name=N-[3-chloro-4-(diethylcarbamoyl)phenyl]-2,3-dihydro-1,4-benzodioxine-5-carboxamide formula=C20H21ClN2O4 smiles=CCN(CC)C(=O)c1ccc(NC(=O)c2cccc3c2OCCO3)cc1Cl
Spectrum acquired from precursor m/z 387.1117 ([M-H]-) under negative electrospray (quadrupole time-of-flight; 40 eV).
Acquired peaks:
79.020 5 C5H3O-
91.020 8 C6H3O-
92.028 8
107.014 6 C6H3O2-
109.029 3 C6H5O2-
135.045 100 C8H7O2-
151.991 10 C7H3ClNO-
223.031 3
225.079 7 C11H14ClN2O-
251.059 15 C12H12ClN2O2-
315.092 16 C17H16ClN2O2-
387.112 29 C20H20ClN2O4-
CCS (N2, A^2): 201.7
